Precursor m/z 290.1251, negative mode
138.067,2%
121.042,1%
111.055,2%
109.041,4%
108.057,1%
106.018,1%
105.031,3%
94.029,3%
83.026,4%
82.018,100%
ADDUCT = [M-H]-
NEUTRAL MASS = 291.1331
CANDIDATE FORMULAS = C9H21F3N3O2P (+0.1 ppm), C10H21ClF3N3O (-0.5 ppm), C13H17N5O3 (-2.6 ppm), C12H22ClN3O3 (-8.9 ppm); 17 CHNOPSFCl formulas within 10 ppm
FORMULA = C13H17N5O3
SMILES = c1cn(C)nc1CC(=O)NC1COCC1Oc1cn[nH]c1
INSTRUMENT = Bruker timsTOF Pro 2
COLLISION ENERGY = 60 eV
CCS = 164.1
